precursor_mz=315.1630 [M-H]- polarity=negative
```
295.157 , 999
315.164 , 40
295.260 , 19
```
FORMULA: C17H21FN4O
FRAGMENTS: 295.157 C17H19N4O-
NEUTRAL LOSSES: FH (hydrogen fluoride) to 295.157
GROUPS: amide, aniline nitrogen, benzene ring, pyrrolidine, pyrazole, aryl fluoride
SMILES: CC(C)c1cc(C(=O)Nc2c(F)cccc2N2CCCC2)n[nH]1
NAME: N-[2-fluoro-6-(pyrrolidin-1-yl)phenyl]-5-(propan-2-yl)-1H-pyrazole-3-carboxamide
INSTRUMENT: Bruker timsTOF Pro 2
COLLISION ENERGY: 20 eV
CCS: 179.9
